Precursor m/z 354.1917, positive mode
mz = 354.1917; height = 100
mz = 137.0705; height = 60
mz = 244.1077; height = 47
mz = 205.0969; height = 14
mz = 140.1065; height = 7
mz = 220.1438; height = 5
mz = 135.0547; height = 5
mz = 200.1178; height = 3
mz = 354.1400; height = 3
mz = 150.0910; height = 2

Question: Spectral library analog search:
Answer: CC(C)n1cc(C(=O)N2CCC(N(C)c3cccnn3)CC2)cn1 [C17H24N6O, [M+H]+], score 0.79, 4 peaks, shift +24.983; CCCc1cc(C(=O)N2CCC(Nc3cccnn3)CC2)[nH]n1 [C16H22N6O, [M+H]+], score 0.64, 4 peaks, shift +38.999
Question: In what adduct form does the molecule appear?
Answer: [M+H]+
Question: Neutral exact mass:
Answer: 353.1852
Question: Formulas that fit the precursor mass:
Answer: C19H23N5O2 (-2.1 ppm), C16H29F2NO3S (+2.3 ppm), C12H28FN7S2 (+3.6 ppm); 19 CHNOPSFCl formulas within 5 ppm
Question: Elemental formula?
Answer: C19H23N5O2
Question: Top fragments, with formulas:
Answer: 244.1077 C13H14N3O2+; 220.1438 C12H18N3O+; 200.1178 C12H14N3+; 137.0705 C7H9N2O+; 135.0547 C7H7N2O+
Question: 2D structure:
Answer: CCn1nc(C)cc1C(=O)N1CCC(n2c(=O)[nH]c3ccccc32)CC1
Question: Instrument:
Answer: Orbitrap ID-X
Question: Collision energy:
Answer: NCE 20%
